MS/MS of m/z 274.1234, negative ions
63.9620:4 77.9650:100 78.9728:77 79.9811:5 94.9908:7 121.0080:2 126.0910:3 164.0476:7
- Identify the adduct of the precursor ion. [M-H]-
- Formula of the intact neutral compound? C11H21N3O3S
- Which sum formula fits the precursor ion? C11H20N3O3S-
- 2D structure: NS(=O)(=O)N1CCN(C(=O)CC2CCCC2)CC1
- Instrument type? Bruker timsTOF Pro 2
- CE: 60 eV
- CCS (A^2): 172.9
